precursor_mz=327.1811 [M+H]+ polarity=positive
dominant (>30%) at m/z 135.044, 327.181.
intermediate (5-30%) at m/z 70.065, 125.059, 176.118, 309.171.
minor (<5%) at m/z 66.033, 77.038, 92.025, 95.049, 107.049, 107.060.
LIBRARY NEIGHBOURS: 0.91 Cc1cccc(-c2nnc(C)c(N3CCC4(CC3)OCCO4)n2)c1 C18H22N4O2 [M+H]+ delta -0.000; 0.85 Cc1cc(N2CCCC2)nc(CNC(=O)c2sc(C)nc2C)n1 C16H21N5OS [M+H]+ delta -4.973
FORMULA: C18H22N4O2
NEUTRAL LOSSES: H2O (water) to 309.171
GROUPS: amide; methoxy; benzene ring; pyrrolidine; pyrimidine
SMILES: COc1cccc(C(=O)NCc2nc(C)cc(N3CCCC3)n2)c1
INSTRUMENT: Orbitrap ID-X
COLLISION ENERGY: stepped or merged NCE 20/45/60
